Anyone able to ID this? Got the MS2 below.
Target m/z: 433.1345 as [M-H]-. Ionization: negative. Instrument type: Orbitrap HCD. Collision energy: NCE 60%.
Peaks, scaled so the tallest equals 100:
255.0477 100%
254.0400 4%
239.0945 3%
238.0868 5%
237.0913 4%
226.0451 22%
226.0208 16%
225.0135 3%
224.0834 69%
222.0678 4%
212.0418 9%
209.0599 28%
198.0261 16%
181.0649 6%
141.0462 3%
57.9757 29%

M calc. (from [M-H]-): 433.1345 + 1.0073 = 434.1418 Da
Formula: C23H22N4O3S, +1.2 ppm, RDBE 15 (one of 116 candidates at 5 ppm).
Consistent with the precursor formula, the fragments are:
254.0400 C13H8N3OS-, loss of C10H13NO2
226.0451 C12H8N3S-, loss of C11H13NO3
226.0208 C12H6N2OS-, loss of C11H15N2O2
225.0135 C12H5N2OS-, loss of C11H16N2O2
224.0834 C13H10N3O-, loss of C10H11NO2S
222.0678 C13H8N3O-, loss of C10H13NO2S
57.9757 CNS-, loss of C22H21N3O3
ID: COc1ccccc1CNC(=O)CSc1nc2c(-c3ccccc3)c[nH]c2c(=O)n1C  FORMULA: C23H22N4O3S
